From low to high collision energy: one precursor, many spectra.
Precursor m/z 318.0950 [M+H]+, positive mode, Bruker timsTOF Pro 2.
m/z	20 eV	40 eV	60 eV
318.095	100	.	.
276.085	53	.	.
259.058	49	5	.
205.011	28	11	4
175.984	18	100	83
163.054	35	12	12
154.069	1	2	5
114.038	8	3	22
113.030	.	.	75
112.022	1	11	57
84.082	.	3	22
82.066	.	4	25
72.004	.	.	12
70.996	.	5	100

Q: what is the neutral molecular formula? C12H19N3O3S2. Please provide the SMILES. CC(=O)NC1CCN(S(=O)(=O)c2sc(C)nc2C)CC1.
